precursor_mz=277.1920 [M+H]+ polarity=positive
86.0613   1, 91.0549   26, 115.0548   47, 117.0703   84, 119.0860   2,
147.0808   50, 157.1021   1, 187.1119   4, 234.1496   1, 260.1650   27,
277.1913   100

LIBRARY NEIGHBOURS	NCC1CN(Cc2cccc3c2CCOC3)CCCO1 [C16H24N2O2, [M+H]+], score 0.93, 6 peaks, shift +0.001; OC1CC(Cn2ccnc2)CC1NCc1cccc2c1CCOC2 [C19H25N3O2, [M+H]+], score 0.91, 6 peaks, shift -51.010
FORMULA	C16H24N2O2
PRECURSOR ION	C16H25N2O2+
DIAGNOSTIC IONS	91.0549 = benzyl/tropylium
SMILES	CC(N)C1CN(Cc2cccc3c2CCOC3)CCO1
INSTRUMENT	Bruker timsTOF Pro 2
COLLISION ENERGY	stepped 20/40/60 eV
CCS	161.9
